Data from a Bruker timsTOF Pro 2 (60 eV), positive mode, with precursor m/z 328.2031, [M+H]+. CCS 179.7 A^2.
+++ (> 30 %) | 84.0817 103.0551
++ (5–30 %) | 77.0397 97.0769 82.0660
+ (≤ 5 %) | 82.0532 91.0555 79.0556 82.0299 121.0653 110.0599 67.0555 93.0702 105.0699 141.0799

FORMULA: C19H25N3O2
SMILES: CCc1nccn1C1CCCN(C(=O)C(O)Cc2ccccc2)C1
